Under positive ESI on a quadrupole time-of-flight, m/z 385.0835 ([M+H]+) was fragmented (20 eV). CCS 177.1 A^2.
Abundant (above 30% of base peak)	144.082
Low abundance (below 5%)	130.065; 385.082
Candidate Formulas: C17H15F3N2O3S (+1.8 ppm), C16H26Cl2O2S2 (+2.9 ppm), C13H14FN6O5P (+3.9 ppm), C12H14ClFN10S (-8.8 ppm), C21H15F2O3P (+9.2 ppm); 199 CHNOPSFCl formulas within 10 ppm
Formula: C17H15F3N2O3S
Smiles: O=S(=O)(NCCc1c[nH]c2ccccc12)c1ccccc1OC(F)(F)F
